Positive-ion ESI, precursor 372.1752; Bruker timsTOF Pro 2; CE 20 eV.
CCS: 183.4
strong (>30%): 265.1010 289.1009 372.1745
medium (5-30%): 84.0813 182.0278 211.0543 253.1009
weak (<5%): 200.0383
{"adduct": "[M+H]+", "candidate_formulas": "C20H25N3O2S (+3.2 ppm), C12H21F4N7O2 (-3.7 ppm), C21H26NO3P (+7.8 ppm), C19H24F3NO3 (-7.8 ppm); 69 CHNOPSFCl formulas within 10 ppm", "formula": "C20H25N3O2S", "precursor_ion": "C20H26N3O2S+", "fragments": "265.1010 C13H17N2O2S+, 182.0278 C8H8NO2S+, 84.0813 C5H10N+", "diagnostic_ions": "84.0813 = tetrahydropyridinium (piperidine type)", "smiles": "Cc1cccc(NC2CCN(C(=O)c3csc(C4CCCO4)n3)CC2)c1", "name": "N-(3-methylphenyl)-1-[2-(oxolan-2-yl)-1,3-thiazole-4-carbonyl]piperidin-4-amine"}
